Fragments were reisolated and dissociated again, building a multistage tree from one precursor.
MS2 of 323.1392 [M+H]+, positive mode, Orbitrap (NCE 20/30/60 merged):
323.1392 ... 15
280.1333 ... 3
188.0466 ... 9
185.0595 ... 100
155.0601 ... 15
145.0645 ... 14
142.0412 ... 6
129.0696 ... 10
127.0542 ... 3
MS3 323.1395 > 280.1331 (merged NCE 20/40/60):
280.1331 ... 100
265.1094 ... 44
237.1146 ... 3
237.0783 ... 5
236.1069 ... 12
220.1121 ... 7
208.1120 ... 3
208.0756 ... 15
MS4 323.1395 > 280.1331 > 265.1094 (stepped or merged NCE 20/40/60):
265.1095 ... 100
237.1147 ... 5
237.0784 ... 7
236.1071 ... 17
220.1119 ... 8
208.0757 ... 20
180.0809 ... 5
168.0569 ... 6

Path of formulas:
C19H19N2O3+ -(CHNO)-> C18H18NO2+ -(CH3)-> C17H15NO2+
Formula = C19H18N2O3
Smiles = COc1cc2ccccc2cc1C(=O)Nc1onc2c1CCCC2
